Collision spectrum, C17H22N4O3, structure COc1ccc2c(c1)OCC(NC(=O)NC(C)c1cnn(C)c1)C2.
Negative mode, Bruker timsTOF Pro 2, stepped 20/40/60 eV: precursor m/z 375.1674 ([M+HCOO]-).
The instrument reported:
329.163	100	C17H21N4O3-
178.087	65	C10H12NO2-
121.029	17	C7H5O2-
149.084	5	C7H9N4-
167.091	5
330.176	5
121.048	4
375.166	3
163.064	2	C7H7N4O-
